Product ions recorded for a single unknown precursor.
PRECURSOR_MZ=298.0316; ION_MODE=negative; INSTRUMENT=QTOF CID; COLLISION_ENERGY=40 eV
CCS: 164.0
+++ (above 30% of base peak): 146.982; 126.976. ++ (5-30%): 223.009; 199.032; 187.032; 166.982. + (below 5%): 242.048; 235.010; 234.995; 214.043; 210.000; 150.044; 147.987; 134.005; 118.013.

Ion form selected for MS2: [M-H]-
Formula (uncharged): C11H8ClF2N5O
Substance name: 4-chloro-2,5-difluoro-N-[1-(1H-1,2,3,4-tetrazol-5-yl)cyclopropyl]benzamide
What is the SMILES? O=C(NC1(c2nnn[nH]2)CC1)c1cc(F)c(Cl)cc1F
